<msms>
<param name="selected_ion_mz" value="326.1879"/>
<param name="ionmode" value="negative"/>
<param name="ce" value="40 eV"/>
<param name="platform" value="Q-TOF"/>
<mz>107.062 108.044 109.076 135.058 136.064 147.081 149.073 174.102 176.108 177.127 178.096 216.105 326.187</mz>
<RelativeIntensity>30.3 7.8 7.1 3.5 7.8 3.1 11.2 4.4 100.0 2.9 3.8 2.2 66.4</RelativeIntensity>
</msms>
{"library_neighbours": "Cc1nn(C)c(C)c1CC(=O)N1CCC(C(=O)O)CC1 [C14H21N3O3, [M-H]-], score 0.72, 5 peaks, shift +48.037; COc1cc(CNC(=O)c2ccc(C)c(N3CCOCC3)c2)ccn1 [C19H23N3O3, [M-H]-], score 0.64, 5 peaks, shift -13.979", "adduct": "[M-H]-", "formula": "C19H25N3O2", "rdbe": "9", "groups": "amide, methoxy, benzene ring, piperidine, pyrazole", "smiles": "COc1cccc(C2CCN(C(=O)Cc3c(C)n[nH]c3C)CC2)c1"}
